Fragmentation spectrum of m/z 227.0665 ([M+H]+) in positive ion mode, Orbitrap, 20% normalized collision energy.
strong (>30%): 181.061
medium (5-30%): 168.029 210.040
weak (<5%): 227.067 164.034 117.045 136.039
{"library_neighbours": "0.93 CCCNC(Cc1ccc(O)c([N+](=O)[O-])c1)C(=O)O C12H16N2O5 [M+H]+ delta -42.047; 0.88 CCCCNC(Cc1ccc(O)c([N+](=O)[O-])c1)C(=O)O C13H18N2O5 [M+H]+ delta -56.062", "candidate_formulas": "C15H8F2 (-0.8 ppm), C9H10N2O5 (+1.1 ppm), C7H12F2N2O2S (+2.1 ppm), C12H15ClS (+4.1 ppm); 10 CHNOPSFCl formulas within 5 ppm", "formula": "C9H10N2O5", "neutral_losses": "H3N (ammonia) to 210.040; CH2O2 (formic acid (or H2O + CO)) to 181.061", "class": "Organic acids and derivatives > Carboxylic acids and derivatives > Amino acids, peptides, and analogues", "smiles": "O=C(O)C(N)Cc1ccc(O)c([N+](=O)[O-])c1", "name": "3-Nitro-L-tyrosine"}
